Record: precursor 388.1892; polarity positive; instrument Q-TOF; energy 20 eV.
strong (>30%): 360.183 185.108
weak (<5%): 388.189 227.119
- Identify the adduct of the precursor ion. [M+H]+
- Enter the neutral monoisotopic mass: 387.1808
- Give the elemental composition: C21H21N7O
- Formula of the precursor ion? C21H22N7O+
- Identify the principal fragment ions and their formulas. 227.119 C14H15N2O+; 185.108 C12H13N2+
- Compound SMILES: Cc1nn(-c2ccccc2)c(C)c1CCC(=O)Nc1cccc(-n2cnnn2)c1
